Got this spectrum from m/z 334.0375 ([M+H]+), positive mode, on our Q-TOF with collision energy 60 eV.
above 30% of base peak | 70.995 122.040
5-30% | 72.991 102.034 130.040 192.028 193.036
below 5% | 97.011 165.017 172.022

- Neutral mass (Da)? 333.0293
- What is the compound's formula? C16H12FNO2S2
- Formula, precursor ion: C16H13FNO2S2+
- For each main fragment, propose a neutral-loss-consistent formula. 192.028 C10H7FNS+
- Give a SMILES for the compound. O=S(=O)(Cc1csc(-c2ccccc2F)n1)c1ccccc1
